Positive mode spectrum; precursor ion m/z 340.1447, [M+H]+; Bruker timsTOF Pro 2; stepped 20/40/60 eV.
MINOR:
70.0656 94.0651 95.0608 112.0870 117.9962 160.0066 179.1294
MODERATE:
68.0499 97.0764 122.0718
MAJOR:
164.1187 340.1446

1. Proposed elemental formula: C14H21N5O3S
2. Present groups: sulfonamide
3. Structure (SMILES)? Cc1noc(C)c1S(=O)(=O)NC1CCCn2nc(C(C)C)nc21
4. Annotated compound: 3,5-dimethyl-N-[2-(propan-2-yl)-5H,6H,7H,8H-[1,2,4]triazolo[1,5-a]pyridin-8-yl]-1,2-oxazole-4-sulfonamide
